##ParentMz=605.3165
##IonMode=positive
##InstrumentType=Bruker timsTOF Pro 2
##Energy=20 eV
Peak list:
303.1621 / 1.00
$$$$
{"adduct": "[2M+H]+", "formula": "C16H19FN4O"}
